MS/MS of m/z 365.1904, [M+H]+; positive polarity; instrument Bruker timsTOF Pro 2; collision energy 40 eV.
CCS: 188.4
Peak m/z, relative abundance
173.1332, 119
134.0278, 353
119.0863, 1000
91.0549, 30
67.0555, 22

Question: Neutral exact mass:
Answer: 364.1821
Question: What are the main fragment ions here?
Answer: 173.1332 C13H17+, 134.0278 C4H8NO2S+, 119.0863 C9H11+
Question: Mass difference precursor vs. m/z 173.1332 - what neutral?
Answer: C6H12N2O3S
Question: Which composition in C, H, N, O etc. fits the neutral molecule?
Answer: C19H28N2O3S
Question: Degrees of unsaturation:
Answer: 7
Question: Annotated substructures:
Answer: amide; sulfonamide; benzene ring
Question: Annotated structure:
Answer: Cc1ccc(C2(CNC(=O)CCN3CCCS3(=O)=O)CCC2)cc1C
